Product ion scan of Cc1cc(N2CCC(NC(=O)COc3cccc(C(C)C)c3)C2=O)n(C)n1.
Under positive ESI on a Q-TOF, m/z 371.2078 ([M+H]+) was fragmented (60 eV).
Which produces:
> 30 %	124.087 [C6H10N3+]; 193.109 [C9H13N4O+]
5–30 %	83.061 [C4H7N2+]; 95.061 [C5H7N2+]; 96.068 [C5H8N2+]; 138.067 [C6H8N3O+]; 150.103 [C8H12N3+]; 165.114 [C8H13N4+]; 178.098 [C9H12N3O+]
≤ 5 %	80.050 [C5H6N+]; 91.055 [C7H7+]; 97.076 [C5H9N2+]; 107.061 [C6H7N2+]; 110.072 [C5H8N3+]; 112.087 [C5H10N3+]; 136.088 [C7H10N3+]
CCS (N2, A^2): 203.0
